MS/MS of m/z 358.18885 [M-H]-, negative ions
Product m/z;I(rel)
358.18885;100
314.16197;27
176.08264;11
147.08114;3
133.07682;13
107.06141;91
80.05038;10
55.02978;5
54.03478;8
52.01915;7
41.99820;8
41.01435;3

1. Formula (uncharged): C18H25N5O3
2. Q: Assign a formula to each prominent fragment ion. 314.16197 C16H20N5O2-, 176.08264 C9H10N3O-, 133.07682 C8H9N2-, 107.06141 C6H7N2-, 80.05038 C5H6N-, 54.03478 C3H4N-, 52.01915 C3H2N-, 41.99820 CNO-
3. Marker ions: 41.99820 = cyanate
4. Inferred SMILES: c1(C)noc(C2(C)CCN(C(=O)c3n[nH]c4c3CC(C)OC4C)CC2)n1
5. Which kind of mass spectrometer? Orbitrap ID-X, MSn scans merged into one pseudo-MS2
6. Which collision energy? NCE 20/40/45/60 merged
